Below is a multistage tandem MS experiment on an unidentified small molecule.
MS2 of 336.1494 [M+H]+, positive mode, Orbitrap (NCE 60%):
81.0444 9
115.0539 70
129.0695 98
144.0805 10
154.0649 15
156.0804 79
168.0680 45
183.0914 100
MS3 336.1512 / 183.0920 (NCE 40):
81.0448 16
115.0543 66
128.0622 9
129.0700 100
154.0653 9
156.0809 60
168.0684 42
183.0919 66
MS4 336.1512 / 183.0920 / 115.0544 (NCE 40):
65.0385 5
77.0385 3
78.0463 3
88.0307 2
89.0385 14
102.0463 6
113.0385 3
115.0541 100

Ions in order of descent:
C20H19FN3O+, minus C8H8FNO gives C12H11N2+, minus C3H4N2 gives C9H7+
- Formula: C20H18FN3O
- Assigned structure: O=C(Cc1ccccc1F)N1CCc2[nH]cnc2C1c1ccccc1
- Exam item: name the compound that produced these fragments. 2-(2-FLUOROPHENYL)-1-{4-PHENYL-1H,4H,5H,6H,7H-IMIDAZO[4,5-C]PYRIDIN-5-YL}ETHAN-1-ONE
